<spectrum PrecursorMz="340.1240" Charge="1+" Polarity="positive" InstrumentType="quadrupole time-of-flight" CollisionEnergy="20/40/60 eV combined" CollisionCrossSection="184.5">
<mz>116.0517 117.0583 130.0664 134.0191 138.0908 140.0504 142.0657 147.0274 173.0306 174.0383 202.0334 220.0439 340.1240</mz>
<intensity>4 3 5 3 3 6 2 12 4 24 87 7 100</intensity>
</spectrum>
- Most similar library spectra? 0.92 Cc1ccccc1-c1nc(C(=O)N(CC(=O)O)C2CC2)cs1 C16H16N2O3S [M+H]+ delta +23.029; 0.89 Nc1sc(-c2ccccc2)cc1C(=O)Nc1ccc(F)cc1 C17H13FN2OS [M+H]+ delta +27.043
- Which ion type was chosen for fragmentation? [M+H]+
- Neutral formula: C17H17N5OS
- Tentative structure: Cc1ccccc1-c1nc(C(=O)N2CCn3c(C)nnc3C2)cs1
